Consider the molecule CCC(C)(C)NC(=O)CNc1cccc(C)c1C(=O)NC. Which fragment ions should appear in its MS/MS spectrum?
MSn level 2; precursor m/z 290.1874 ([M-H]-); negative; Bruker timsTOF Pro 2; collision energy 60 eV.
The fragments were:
70.0655 <26> "C4H8N-"; 91.0563 <98> "C7H7-"; 106.0660 <100> "C7H8N-"; 116.0504 <12> "C8H6N-"; 118.0668 <15> "C8H8N-"; 145.0557 <14>; 146.0597 <19> "C9H8NO-"
Collision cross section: 168.2
